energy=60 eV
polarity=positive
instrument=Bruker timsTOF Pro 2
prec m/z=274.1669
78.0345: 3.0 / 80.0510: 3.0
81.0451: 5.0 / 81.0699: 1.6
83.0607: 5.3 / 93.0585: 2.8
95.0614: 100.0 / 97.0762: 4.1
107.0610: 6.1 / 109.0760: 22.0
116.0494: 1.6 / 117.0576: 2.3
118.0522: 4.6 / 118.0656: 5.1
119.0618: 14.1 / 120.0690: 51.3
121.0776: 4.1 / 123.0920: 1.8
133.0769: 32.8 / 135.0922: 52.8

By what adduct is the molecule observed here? [M+H]+
Which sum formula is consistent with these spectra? C14H19N5O
Functional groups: amide; imidazole; pyrazole
Structure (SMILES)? Cc1cn2c(n1)CCC(NC(=O)Cc1cnn(C)c1)C2
